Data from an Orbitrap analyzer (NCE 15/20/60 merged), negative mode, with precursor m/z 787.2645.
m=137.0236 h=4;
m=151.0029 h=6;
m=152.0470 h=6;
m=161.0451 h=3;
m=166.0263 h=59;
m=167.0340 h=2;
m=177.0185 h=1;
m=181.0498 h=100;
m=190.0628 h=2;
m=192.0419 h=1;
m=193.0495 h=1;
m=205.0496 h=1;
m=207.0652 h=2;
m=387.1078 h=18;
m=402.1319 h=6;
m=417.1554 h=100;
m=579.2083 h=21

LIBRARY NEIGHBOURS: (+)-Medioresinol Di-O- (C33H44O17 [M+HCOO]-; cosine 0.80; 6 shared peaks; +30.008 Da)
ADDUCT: [M+HCOO]-
FORMULA: C34H46O18
CLASS: Lignans, neolignans and related compounds / Lignan glycosides
NP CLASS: Shikimates and Phenylpropanoids; Lignans
SMILES: C1OC(c2cc(OC)c(OC3OC(CO)C(O)C(O)C3O)c(OC)c2)C2COC(c3cc(OC)c(OC4OC(CO)C(O)C(O)C4O)c(OC)c3)C12
NAME: Liriodendrin
